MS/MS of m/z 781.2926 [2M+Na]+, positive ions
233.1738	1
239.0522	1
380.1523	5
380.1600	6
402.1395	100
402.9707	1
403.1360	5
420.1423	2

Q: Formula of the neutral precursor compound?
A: C19H20F3N3O2
Q: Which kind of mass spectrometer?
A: Bruker timsTOF Pro 2
Q: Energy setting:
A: 40 eV
Q: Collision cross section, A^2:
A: 283.0
